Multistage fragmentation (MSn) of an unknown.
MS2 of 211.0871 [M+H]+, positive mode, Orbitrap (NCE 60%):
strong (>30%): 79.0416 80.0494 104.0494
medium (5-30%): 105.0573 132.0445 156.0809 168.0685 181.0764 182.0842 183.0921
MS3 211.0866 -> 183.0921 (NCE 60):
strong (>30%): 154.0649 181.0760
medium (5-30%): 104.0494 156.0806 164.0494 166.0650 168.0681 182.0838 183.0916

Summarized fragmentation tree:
C13H11N2O+ -(CO)-> C12H11N2+
{"formula": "C13H10N2O", "smiles": "O=C(C=Cc1cccnc1)c1ccncc1"}
